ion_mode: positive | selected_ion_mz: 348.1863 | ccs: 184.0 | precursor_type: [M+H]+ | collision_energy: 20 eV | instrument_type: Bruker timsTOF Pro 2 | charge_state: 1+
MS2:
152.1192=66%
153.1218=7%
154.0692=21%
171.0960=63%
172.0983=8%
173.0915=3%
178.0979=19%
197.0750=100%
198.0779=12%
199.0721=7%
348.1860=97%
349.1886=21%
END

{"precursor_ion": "C17H26N5OS+", "formula": "C17H25N5OS", "rdbe": "8", "smiles": "CC(C)(C)c1nc(CNC(=O)N2CCCCC2c2cn[nH]c2)cs1", "name": "N-[(2-tert-butyl-1,3-thiazol-4-yl)methyl]-2-(1H-pyrazol-4-yl)piperidine-1-carboxamide"}
